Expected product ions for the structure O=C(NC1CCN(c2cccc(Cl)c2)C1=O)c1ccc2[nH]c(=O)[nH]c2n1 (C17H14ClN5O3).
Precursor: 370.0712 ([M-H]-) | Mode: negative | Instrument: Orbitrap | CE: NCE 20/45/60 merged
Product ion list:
m/z	134.0358	370.0703	107.0248	177.0418	41.9982	91.0298	133.0279	203.0574	108.0215	50.0032
Int.	100	99	20	7	5	5	4	4	3	2
